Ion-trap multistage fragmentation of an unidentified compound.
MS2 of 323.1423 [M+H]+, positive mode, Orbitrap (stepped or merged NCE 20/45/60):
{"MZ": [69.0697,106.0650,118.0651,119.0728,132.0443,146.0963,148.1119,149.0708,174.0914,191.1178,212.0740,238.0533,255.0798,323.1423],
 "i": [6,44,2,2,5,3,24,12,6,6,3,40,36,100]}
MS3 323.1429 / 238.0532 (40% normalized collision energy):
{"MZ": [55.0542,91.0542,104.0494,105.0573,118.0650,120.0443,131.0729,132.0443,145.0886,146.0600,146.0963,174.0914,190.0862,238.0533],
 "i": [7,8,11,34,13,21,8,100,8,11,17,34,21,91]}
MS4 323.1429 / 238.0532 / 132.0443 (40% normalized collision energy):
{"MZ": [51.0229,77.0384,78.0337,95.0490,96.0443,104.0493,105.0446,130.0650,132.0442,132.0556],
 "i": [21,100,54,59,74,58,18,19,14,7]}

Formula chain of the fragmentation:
C16H23N2O3S+, minus C5H11N gives C11H12NO3S+, minus C3H6O2S gives C8H6NO+
1. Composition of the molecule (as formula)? C16H22N2O3S
2. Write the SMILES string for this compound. O=C(NC1CCCC1)c1ccc(N2CCCCS2(=O)=O)cc1
